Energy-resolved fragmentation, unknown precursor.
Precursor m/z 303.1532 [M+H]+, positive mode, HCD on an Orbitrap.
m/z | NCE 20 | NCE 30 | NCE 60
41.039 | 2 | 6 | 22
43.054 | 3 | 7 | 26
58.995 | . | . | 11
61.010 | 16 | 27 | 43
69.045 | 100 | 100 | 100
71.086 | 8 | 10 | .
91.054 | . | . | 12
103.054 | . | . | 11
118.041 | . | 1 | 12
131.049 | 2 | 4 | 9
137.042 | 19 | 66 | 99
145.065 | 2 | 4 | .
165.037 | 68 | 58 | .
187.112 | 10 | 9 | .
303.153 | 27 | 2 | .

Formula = C17H22N2OS
Smiles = CCCCCOc1ccccc1C(=CSC)n1ccnc1
Name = Neticonazole
